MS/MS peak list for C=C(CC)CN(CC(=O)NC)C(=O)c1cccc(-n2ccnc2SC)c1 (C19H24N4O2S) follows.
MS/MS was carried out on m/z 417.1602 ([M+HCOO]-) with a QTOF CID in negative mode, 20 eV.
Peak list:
# m/z,int
112.027,56
139.087,28
181.099,999
189.049,31
314.133,263
354.139,22
371.153,371
